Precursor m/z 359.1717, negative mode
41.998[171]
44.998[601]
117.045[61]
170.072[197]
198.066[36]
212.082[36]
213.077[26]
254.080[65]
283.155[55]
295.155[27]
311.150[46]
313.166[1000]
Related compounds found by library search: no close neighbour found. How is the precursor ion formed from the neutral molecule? [M+HCOO]-. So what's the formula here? C17H22N4O2. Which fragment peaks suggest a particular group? 41.998 = cyanate. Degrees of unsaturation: 9. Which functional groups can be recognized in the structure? amide, alcohol, aniline nitrogen, benzene ring, pyrimidine. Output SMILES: CCC(C)C(CO)NC(=O)c1cccc(Nc2ncccn2)c1. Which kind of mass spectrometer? Orbitrap ID-X, MSn scans merged into one pseudo-MS2. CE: NCE 15/20/40/60 merged.
